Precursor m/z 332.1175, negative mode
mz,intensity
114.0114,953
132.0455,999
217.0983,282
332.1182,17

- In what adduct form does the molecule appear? [M-H]-
- Neutral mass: 333.1244
- Based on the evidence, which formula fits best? C17H20ClN3O2
- functional_groups: amide; benzene ring; aryl chloride
- Structure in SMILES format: Cc1ccc(NC(=O)c2cc(Cl)cn2C)cc1C(=O)NC(C)C
- Which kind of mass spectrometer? Bruker timsTOF Pro 2
- Which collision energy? 40 eV
- Collision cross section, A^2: 189.2
